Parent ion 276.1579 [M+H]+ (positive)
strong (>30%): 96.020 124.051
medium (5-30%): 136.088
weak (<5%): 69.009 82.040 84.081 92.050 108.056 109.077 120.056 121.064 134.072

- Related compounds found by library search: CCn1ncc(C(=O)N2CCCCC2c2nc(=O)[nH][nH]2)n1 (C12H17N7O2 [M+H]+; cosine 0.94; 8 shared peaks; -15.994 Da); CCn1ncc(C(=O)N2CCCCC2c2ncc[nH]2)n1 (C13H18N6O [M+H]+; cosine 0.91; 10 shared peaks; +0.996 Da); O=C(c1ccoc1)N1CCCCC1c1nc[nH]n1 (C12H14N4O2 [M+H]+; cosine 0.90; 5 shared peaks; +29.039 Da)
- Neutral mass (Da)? 275.1495
- Formulas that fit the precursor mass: C14H20F3NO (+3.4 ppm), C12H17N7O (+4.2 ppm), C9H21N7OS (-8.0 ppm), C7H17F4N7 (+9.0 ppm); 14 CHNOPSFCl formulas within 10 ppm
- Based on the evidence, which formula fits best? C12H17N7O
- Assign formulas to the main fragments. 136.088 C7H10N3+; 124.051 C5H6N3O+; 96.020 C3H2N3O+
- Substructures: amide; piperidine
- Any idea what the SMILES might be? N1(C(=O)c2cnn(CC)n2)CCCCC1c1nc[nH]n1
- Instrument: Bruker timsTOF Pro 2
- Collision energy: 40 eV
- CCS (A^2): 162.1
